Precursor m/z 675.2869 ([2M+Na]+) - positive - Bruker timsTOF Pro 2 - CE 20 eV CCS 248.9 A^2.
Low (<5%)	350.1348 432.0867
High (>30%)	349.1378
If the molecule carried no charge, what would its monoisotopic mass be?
326.1491
Best-fit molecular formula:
C16H18N6O2
